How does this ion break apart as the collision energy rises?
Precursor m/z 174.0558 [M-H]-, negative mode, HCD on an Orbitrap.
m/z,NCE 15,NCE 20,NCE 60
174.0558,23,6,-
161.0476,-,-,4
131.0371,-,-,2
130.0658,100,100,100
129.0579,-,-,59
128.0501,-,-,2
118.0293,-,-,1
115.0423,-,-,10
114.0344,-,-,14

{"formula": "C10H9NO2", "smiles": "Cc1ccc2cc(C(=O)O)[nH]c2c1", "name": "6-Methyl-1H-indole-2-carboxylic acid"}
